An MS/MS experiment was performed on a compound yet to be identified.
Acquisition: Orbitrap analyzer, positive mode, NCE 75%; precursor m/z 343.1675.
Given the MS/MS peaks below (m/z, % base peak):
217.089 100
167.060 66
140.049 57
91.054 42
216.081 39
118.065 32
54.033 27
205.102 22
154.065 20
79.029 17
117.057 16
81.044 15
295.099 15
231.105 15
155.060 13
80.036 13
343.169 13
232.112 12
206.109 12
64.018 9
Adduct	[M+H]+
Neutral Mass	342.1593
Formula	C20H18N6
Rdbe	15
Smiles	Cc1ccc(-c2nc3c(N)nnc(N)c3nc2-c2ccc(C)cc2)cc1
